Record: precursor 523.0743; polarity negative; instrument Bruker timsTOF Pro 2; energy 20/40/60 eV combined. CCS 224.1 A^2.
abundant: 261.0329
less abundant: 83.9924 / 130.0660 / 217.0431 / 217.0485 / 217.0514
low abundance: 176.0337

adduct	[2M-H]-
formula	C12H10N2O3S
precursor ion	C24H19N4O6S2-
rdbe	9
smiles	Cc1ccc(NC(=O)c2cscn2)cc1C(=O)O
